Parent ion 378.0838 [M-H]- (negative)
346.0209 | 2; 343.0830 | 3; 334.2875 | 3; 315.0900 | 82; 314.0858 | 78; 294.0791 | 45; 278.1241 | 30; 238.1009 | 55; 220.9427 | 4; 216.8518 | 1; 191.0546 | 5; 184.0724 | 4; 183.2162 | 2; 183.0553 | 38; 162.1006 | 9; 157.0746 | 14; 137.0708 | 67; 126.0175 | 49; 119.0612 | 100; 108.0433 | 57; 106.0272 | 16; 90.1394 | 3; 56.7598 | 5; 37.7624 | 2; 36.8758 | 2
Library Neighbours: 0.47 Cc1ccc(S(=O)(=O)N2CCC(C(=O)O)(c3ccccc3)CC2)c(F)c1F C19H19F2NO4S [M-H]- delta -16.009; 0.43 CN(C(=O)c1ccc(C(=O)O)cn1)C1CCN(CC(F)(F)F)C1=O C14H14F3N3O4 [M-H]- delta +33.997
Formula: C15H17ClF3N3O3
Precursor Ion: C15H16ClF3N3O3-
Fragments: 314.0858 C14H15ClF2N3O-; 294.0791 C14H14ClFN3O-; 183.0553 C11H7N2O-; 137.0708 C7H9N2O-; 126.0175 C3H3F3NO-; 119.0612 C7H7N2-
Smiles: O=C(CC(F)(F)F)NCC1CCCN(c2ncc(C(=O)O)cc2Cl)C1
Instrument: Bruker timsTOF Pro 2
Collision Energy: 40 eV
Ccs: 197.2
